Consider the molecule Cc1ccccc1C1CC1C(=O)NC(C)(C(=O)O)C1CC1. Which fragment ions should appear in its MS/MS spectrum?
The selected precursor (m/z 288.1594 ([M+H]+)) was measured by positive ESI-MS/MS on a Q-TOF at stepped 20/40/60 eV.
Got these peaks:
m/z 159.0813 [100]  144.0576 [55]  141.0705 [42]  115.0546 [39]  131.0861 [32]  116.0622 [21]  91.0543 [15]  84.0810 [10]  176.1076 [10]  288.1603 [6]  129.0702 [4]  242.1545 [3]  169.0766 [2]  130.0835 [2]  113.0601 [2]  105.0700 [2]
CCS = 171.0
